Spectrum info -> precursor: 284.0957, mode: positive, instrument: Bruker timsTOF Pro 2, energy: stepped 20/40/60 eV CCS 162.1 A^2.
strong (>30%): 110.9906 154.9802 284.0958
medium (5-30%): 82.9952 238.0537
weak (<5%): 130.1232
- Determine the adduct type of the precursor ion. [M+H]+
- what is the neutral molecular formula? C13H17NO4S
- SMILES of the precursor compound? CCOCC1CCN(C(=O)c2ccc(C(=O)O)s2)C1
